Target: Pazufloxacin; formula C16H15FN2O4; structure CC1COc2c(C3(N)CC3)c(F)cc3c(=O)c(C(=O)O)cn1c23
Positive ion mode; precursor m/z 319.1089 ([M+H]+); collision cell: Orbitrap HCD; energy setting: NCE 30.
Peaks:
INTENSE: 302.083, 258.093
MODERATE: 319.110, 284.073, 217.054, 216.046
